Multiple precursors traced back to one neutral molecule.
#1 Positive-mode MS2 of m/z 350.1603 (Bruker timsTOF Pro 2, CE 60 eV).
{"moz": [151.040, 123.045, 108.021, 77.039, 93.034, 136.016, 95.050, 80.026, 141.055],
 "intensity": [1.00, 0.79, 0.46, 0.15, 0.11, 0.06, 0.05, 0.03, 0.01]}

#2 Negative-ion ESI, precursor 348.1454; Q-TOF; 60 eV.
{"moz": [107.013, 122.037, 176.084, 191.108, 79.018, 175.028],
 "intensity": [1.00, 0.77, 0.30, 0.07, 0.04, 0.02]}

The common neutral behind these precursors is 349.1530 from 350.1603 as [M+H]+; 349.1527 from 348.1454 as [M-H]-.
{"formula": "C18H23NO6", "fragments": "from the [M-H]- precursor, 191.108 C12H15O2-; 176.084 C11H12O2-; 122.037 C7H6O2-; 79.018 C5H3O-", "smiles": "COc1cc(C(=O)N2CCOCC2C(=O)O)ccc1OC1CCCC1"}
